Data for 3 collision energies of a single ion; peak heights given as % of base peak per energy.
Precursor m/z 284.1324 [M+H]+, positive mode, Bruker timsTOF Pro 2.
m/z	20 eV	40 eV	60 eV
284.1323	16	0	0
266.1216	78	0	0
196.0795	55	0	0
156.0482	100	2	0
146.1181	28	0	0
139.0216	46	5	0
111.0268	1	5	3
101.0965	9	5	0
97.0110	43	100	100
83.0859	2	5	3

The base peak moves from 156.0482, C7H10NOS+, at the lowest energy to 97.0110, C5H5S+, at the highest.
Question: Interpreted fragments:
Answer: 266.1216 C14H20NO2S+; 196.0795 C10H14NOS+; 156.0482 C7H10NOS+; 146.1181 C7H16NO2+; 139.0216 C7H7OS+; 97.0110 C5H5S+
Question: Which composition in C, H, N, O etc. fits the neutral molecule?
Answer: C14H21NO3S
Question: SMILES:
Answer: C(CC(=O)NC(C)(C)C(C)(C)C(=O)O)c1cccs1
